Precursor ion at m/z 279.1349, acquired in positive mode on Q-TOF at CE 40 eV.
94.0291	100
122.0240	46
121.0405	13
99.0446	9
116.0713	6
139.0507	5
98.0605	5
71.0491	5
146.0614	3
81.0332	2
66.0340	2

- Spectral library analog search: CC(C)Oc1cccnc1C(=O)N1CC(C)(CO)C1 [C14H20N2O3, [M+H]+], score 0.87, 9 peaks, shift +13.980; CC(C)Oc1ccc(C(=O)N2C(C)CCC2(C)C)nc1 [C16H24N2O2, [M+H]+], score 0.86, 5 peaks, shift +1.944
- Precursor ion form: [M+H]+
- Anyone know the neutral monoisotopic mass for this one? 278.1267
- Which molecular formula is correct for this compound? C14H18N2O4
- Fragmentation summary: 122.0240 C6H4NO2+; 121.0405 C6H5N2O+; 116.0713 C5H10NO2+; 99.0446 C5H7O2+; 94.0291 C5H4NO+
- What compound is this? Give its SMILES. CC(C)Oc1cccnc1C(=O)NC1CC(C(=O)O)C1
